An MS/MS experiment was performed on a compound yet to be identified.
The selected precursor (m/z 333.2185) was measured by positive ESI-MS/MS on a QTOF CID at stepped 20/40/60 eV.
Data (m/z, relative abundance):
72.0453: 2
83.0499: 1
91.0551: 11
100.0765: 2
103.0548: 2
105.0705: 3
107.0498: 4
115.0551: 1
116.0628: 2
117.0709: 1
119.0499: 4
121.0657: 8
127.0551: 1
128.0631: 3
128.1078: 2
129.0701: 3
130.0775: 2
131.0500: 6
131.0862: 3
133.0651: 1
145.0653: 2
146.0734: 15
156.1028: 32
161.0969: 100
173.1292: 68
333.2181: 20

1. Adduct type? [M+H]+
2. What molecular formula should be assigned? C19H28N2O3
3. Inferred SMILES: COc1cccc2c1CCCC2NCC1CCC(C(=O)N(C)C)O1
